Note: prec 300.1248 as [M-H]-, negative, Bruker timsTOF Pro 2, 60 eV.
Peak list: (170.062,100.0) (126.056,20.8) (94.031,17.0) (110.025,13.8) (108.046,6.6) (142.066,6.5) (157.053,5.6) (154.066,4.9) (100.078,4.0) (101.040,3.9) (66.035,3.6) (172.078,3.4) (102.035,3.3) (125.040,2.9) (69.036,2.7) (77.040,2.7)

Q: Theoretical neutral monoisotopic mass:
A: 301.1314
Q: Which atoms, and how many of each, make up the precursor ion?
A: C17H18NO4-
Q: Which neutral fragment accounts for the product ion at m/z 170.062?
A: C6H10O3
Q: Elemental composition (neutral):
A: C17H19NO4
Q: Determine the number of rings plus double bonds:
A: 9
Q: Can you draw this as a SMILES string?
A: CC(C)(CC(=O)NC(c1ccccc1)c1ccco1)C(=O)O
